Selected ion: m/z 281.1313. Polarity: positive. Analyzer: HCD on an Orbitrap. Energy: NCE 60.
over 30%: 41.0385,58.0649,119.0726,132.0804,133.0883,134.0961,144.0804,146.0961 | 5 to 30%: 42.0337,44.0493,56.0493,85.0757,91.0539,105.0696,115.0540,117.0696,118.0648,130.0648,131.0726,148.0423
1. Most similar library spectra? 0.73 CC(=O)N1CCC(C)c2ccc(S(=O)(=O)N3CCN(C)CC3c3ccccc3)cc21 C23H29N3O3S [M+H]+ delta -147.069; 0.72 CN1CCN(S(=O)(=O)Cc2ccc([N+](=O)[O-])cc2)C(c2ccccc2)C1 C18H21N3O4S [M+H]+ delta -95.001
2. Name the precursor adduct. [M+H]+
3. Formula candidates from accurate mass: C14H20N2O2S (-1.9 ppm), C22H16 (-4.2 ppm), C15H21O3P (+4.3 ppm); 12 CHNOPSFCl formulas within 5 ppm
4. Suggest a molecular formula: C14H20N2O2S
5. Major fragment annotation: 146.0961 C10H12N+; 144.0804 C10H10N+; 134.0961 C9H12N+; 133.0883 C9H11N+; 132.0804 C9H10N+; 119.0726 C8H9N+; 58.0649 C3H8N+; 41.0385 C3H5+
6. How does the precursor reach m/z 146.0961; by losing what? C4H9NO2S
7. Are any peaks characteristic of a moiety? 91.0539 = benzyl/tropylium
8. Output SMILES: CN1CCN(S(=O)(=O)C2CC2)C(c2ccccc2)C1
